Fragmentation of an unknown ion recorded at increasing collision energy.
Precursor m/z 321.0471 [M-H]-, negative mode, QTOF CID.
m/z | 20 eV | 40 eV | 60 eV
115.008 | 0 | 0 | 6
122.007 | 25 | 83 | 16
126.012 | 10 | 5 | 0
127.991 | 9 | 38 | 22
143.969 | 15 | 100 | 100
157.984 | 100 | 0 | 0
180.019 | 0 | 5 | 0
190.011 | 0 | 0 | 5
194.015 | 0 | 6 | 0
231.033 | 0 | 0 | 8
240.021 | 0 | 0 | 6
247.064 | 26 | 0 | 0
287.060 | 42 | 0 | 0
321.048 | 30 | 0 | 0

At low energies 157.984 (C6H5ClNS-) dominates the spectrum; 143.969 (C5H3ClNS-) does so at high energies.
Question: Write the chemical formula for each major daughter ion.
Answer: 157.984 C6H5ClNS-, 143.969 C5H3ClNS-, 122.007 C6H4NS-
Question: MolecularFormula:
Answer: C15H15ClN2O2S
Question: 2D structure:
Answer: COc1cccc(CNC(=O)CSc2ccc(Cl)cn2)c1
